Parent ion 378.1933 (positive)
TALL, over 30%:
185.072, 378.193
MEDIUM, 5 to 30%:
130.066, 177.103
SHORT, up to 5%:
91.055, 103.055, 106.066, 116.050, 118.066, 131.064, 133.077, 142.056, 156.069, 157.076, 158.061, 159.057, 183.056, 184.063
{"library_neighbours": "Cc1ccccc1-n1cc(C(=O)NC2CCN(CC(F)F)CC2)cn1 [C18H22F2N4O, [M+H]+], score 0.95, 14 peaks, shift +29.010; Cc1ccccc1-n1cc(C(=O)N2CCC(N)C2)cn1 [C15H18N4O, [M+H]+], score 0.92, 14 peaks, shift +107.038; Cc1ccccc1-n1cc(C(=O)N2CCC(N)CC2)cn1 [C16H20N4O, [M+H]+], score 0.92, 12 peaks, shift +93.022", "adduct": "[M+H]+", "formula": "C21H23N5O2", "fragments": "185.072 C11H9N2O+; 177.103 C10H13N2O+; 157.076 C10H9N2+; 130.066 C9H8N+; 91.055 C7H7+", "smiles": "Cc1ccccc1-n1cc(C(=O)NCc2cccc(N3CCOCC3)n2)cn1", "instrument": "Bruker timsTOF Pro 2", "collision_energy": "stepped 20/40/60 eV", "ccs": "198.1"}
